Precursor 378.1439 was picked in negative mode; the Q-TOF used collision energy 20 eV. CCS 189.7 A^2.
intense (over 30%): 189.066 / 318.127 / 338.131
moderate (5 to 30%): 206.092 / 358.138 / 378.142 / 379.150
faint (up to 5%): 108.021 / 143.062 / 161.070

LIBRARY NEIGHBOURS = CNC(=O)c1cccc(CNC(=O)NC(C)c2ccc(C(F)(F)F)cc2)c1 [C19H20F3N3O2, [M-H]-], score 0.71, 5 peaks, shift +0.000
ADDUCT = [M-H]-
CANDIDATE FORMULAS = C19H20F3N3O2 (+1.1 ppm), C12H28F2N3O4PS (+1.5 ppm), C16H27ClFN3O2S (+4.0 ppm), C17H28F2NO2PS (-9.1 ppm); 92 CHNOPSFCl formulas within 10 ppm
FORMULA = C19H20F3N3O2
PRECURSOR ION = C19H19F3N3O2-
FRAGMENTS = 358.138 C19H18F2N3O2-; 338.131 C19H17FN3O2-; 318.127 C19H16N3O2-; 206.092 C10H12N3O2-; 189.066 C8H8F3N2-
GROUPS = amide; urea; benzene ring; trifluoromethyl
SMILES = N(C(=O)NCc1ccc(C(=O)NC)cc1)C(C)c1ccc(C(F)(F)F)cc1
